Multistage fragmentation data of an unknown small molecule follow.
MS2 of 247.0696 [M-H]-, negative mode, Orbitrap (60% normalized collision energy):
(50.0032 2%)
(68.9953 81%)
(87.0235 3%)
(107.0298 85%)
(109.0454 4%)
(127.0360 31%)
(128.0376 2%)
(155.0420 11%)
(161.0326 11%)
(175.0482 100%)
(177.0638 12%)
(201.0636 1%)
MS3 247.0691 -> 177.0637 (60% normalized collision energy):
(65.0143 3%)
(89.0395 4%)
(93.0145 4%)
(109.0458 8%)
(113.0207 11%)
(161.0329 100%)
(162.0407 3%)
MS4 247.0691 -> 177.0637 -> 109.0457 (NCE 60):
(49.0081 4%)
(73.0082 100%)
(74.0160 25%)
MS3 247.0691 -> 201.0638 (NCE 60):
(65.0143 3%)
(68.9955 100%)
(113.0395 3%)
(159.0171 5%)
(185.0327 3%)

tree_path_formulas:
C10H10F3N2O2- -(C3H2O2)-> C7H8F3N2-
C10H10F3N2O2- -(CH2O2)-> C9H8F3N2-
- Formula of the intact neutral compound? C10H11F3N2O2
- Structure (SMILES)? CC(C(=O)O)n1nc(C(F)(F)F)cc1C1CC1
